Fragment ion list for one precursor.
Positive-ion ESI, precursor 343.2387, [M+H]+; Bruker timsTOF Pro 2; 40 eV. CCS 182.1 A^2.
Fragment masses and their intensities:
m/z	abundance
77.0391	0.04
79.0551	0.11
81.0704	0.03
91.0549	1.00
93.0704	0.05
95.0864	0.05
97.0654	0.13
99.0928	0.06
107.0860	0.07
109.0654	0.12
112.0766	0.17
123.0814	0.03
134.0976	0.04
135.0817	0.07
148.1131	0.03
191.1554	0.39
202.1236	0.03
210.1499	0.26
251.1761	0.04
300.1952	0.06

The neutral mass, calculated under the [M+H]+ assumption, is 343.2387 - 1.0073 = 342.2314 Da.
22 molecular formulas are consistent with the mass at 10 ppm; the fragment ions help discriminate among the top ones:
C18H31FN2O3 -1.3 ppm, 97%
C21H30N2O2 +2.0 ppm, 100%
C16H31ClN6 +4.5 ppm, 84%
C14H27FN8O +6.5 ppm, 99%
C18H34N2O2S -7.8 ppm, 97%
Rather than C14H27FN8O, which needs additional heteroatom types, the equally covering C21H30N2O2 is selected (+2.0 ppm, RDBE 8).
Observed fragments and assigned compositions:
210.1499 C12H20NO2+, loss of C9H11N
191.1554 C12H19N2+, loss of C9H12O2
112.0766 C6H10NO+, loss of C15H21NO
97.0654 C6H9O+, loss of C15H22N2O
91.0549 C7H7+, loss of C14H24N2O2; benzyl/tropylium
Observed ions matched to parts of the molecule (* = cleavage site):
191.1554 *N1CCCN(Cc2ccccc2)CC1
97.0654 *C(*)C1CCOCC1
91.0549 *Cc1ccccc1
Output: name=rac-1-benzyl-4-[(1R,2S)-2-(oxan-4-yl)cyclopropanecarbonyl]-1,4-diazepane; formula=C21H30N2O2; smiles=C1CN(C(=O)C2CC2C2CCOCC2)CCCN1Cc1ccccc1
Why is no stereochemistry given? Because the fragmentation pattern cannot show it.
